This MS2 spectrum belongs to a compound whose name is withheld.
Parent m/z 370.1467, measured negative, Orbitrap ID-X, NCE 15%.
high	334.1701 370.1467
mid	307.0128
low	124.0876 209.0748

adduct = [M+Cl]-
fragments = 334.1701 C16H24N5OS-; 209.0748 C10H13N2OS-; 124.0876 C6H10N3-
neutral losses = ClH (hydrogen chloride) to 334.1701
formula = C16H25N5OS
groups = urea, pyrazole, thiazole
smiles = CCc1cc(NC(=O)NC(C)c2nc(C(C)(C)C)cs2)n(C)n1
